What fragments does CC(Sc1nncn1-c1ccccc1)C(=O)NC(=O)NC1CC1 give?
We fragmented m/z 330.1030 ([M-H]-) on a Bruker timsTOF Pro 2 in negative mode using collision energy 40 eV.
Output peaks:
144.056 [0.54]
176.030 [1.00] (C8H6N3S-)
177.027 [0.29]
CCS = 181.9
